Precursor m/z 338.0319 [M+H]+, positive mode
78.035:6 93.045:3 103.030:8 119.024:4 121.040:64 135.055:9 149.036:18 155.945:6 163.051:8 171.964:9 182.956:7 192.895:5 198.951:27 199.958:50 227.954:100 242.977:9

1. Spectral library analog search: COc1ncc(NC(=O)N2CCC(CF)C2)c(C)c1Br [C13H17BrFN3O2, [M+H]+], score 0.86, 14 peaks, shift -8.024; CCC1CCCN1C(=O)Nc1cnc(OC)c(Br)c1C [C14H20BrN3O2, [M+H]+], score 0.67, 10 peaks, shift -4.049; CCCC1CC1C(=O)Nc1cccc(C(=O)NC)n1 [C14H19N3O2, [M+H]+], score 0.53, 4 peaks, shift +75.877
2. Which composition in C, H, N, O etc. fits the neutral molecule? C11H14BrF2N3O2
3. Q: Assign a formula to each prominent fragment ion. 242.977 C8H8BrN2O2+; 199.958 C6H5BrN2O+; 198.951 C6H4BrN2O+; 163.051 C8H7N2O2+; 155.945 C5H3BrN+; 135.055 C7H7N2O+
4. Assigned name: 1-(5-bromo-6-methoxy-4-methylpyridin-3-yl)-3-(2,2-difluoroethyl)-3-methylurea
5. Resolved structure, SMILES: COc1ncc(NC(=O)N(C)CC(F)F)c(C)c1Br
6. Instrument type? Bruker timsTOF Pro 2
7. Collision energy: 60 eV
8. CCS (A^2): 162.7
